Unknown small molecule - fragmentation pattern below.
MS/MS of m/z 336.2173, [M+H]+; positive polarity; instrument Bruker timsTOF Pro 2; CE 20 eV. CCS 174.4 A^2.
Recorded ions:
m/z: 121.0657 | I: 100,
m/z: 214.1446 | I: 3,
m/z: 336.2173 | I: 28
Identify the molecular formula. C19H29NO4
Predicted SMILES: COc1ccc(COCC(O)CN2CCOC3CCCCC32)cc1
